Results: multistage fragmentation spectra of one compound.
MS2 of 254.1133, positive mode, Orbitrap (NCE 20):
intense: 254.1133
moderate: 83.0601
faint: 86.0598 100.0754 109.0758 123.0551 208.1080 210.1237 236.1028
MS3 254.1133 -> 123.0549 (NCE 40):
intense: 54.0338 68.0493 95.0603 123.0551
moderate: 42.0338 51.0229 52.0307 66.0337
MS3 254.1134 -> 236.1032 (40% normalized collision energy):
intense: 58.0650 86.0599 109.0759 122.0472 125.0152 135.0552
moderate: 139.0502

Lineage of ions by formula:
C11H16N3O4+ -(C5H9NO3)-> C6H7N2O+
C11H16N3O4+ -(H2O)-> C11H14N3O3+
- Adduct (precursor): [M+H]+
- Neutral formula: C11H15N3O4
- SMILES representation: CCN1C(=O)COC(C(=O)O)C1c1ccnn1C
